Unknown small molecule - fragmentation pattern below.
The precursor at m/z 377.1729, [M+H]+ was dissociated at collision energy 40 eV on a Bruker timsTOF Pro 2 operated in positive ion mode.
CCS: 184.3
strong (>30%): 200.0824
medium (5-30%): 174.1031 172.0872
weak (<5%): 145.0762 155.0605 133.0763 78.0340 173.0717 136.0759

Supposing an [M+H]+ ion, M works out to 377.1729 - 1.0073 = 376.1656 Da.
Accurate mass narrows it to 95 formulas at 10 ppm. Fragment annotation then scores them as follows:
C15H23F3N6S -0.2 ppm, 98%
C17H21FN6O3 -0.8 ppm, 100%
C18H25N4O3P -2.1 ppm, 100%
C20H20N6O2 +2.3 ppm, 100%
C19H25ClN4O2 -2.6 ppm, 100%
Tie-break: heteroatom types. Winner C20H20N6O2 (+2.3 ppm, RDBE 14); runner-up C17H21FN6O3 needs more element kinds.
MS2 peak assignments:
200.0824 C11H10N3O+, loss of C9H11N3O
174.1031 C10H12N3+, loss of C10H9N3O2
172.0872 C10H10N3+, loss of C10H11N3O2
145.0762 C9H9N2+, loss of C11H12N4O2
Which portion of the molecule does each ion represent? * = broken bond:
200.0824 *C(=O)c1cnn(-c2ccccn2)c1CC
174.1031 *c1cnn(-c2ccccn2)c1CC
172.0872 *c1cnn(-c2ccccn2)c1CC
Best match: CCc1c(C(=O)Nc2ccc3c(c2)N(C(N)=O)CC3)cnn1-c1ccccn1 [C20H20N6O2]
